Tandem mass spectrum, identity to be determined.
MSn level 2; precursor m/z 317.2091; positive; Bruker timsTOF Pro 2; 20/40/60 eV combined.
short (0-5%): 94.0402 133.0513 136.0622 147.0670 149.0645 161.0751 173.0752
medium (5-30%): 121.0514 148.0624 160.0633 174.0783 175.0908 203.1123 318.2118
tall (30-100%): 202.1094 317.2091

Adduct [M+H]+ -> M = 317.2091 - 1.0073 = 316.2018 Da
There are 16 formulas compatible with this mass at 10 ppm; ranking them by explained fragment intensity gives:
C16H24N6O +2.1 ppm, 81%
C14H29N4O2P -3.1 ppm, 71%
C13H25FN6O2 -1.5 ppm, 69%
C15H29ClN4O -3.7 ppm, 69%
C15H28N2O5 +6.3 ppm, 61%
Of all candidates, C16H24N6O explains the product ions best (+2.1 ppm, RDBE 8).
Given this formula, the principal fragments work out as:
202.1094 C10H12N5+, loss of C6H13NO
174.0783 C8H8N5+, loss of C8H17NO
160.0633 C7H6N5+, loss of C9H19NO
148.0624 C6H6N5+, loss of C10H19NO
147.0670 C7H7N4+, loss of C9H18N2O
136.0622 C5H6N5+, loss of C11H19NO
121.0514 C5H5N4+, loss of C11H20N2O
It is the C16H24N6O compound drawn as CC1CN(CC2CCCN2c2nccn3cnnc23)CC(C)O1.
